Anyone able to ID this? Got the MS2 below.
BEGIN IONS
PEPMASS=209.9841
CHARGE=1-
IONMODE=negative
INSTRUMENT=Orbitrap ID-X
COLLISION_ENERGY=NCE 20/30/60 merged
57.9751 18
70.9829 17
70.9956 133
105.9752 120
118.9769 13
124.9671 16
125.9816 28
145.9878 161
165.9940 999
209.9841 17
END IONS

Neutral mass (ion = [M-H]-): 209.9841 + 1.0073 = 210.9914 Da.
Mass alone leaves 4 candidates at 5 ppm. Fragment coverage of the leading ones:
C6H4F3NO2S -0.5 ppm, 100%
C5H7Cl2N3O2 -0.7 ppm, 78%
C8H2FNO5 -1.5 ppm, 66%
C9H3F2NOS +4.9 ppm, 24%
Anyone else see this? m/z 105.9752 fits C5NS- from C6H4F3NO2S but nothing from C5H7Cl2N3O2.
In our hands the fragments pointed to C6H4F3NO2S: -0.5 ppm, RDBE 4.
Fragment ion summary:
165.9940 C5H3F3NS-, loss of carbon dioxide (CO2)
145.9878 C5H2F2NS-, loss of CHFO2
105.9752 C5NS-, loss of CH3F3O2
Substructure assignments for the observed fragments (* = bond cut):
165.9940 *Cc1nc(C(F)(F)F)cs1
Answer: 2-[4-(trifluoromethyl)-1,3-thiazol-2-yl]acetic acid; C6H4F3NO2S; O=C(O)Cc1nc(C(F)(F)F)cs1
